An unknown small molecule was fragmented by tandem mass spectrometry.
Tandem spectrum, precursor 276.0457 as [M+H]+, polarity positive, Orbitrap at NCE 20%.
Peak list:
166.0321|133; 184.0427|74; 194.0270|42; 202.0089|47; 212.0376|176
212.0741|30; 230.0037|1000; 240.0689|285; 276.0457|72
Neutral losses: ClH (hydrogen chloride) to 240.0689, C2H6O (ethanol) to 230.0037
State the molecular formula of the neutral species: C11H14ClNO3S
What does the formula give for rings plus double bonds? 5
Groups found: ester; thiazole
Which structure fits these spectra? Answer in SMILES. CCOC(=O)C(=C(O)C(C)Cl)c1nc(C)cs1
